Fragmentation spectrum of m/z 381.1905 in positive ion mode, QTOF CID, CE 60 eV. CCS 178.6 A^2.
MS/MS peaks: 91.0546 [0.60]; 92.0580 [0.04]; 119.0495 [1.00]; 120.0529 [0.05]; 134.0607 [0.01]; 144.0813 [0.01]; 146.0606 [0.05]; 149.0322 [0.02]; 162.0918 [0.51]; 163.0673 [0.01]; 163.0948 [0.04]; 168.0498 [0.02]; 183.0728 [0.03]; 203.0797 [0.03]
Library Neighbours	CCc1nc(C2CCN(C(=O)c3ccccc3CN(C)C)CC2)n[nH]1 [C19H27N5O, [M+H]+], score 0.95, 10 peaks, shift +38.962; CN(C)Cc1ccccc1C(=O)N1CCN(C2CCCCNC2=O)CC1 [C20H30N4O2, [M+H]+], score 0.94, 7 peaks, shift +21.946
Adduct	[M+H]+
Formula	C19H23F3N4O
Groups	amide, tertiary amine, benzene ring, piperidine, imidazole, trifluoromethyl
Smiles	CN(C)Cc1ccccc1C(=O)N1CCCC(c2ncc(C(F)(F)F)[nH]2)C1
